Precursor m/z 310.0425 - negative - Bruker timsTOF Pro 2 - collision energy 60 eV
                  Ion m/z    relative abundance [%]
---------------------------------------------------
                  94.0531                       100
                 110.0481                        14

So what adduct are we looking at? [M-H]-. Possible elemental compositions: C13H14ClN3O2S (+0.8 ppm), C10H12ClF6NO (-4.5 ppm), C6H14ClF3N5O2P (-9.0 ppm), C16H10FN3OS (-9.9 ppm); 69 CHNOPSFCl formulas within 10 ppm. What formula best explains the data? C13H14ClN3O2S. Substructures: aniline nitrogen; sulfonamide; benzene ring; pyrazole; aryl chloride. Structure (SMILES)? Cc1n[nH]c(C)c1S(=O)(=O)N1CCc2cc(Cl)ccc21.
